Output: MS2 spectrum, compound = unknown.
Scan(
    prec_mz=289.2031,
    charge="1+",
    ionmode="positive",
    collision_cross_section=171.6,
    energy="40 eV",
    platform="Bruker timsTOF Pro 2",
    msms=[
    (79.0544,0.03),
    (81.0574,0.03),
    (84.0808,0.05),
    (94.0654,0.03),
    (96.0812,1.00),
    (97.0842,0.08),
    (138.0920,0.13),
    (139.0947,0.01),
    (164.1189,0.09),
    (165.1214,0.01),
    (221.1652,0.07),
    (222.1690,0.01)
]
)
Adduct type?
[M+H]+
Composition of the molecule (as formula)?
C16H24N4O
Compound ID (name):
5-tert-butyl-2-({2-[(1H-pyrazol-1-yl)methyl]pyrrolidin-1-yl}methyl)-1,3-oxazole
Deduced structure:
c1nc(CN2CCCC2Cn2cccn2)oc1C(C)(C)C
